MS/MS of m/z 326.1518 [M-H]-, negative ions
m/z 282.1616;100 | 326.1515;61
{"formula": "C18H21N3O3", "smiles": "CCc1cc(C(=O)N2CCC(c3ccccc3C(=O)O)CC2)n[nH]1", "instrument": "Bruker timsTOF Pro 2", "collision_energy": "20 eV", "ccs": "180.4"}
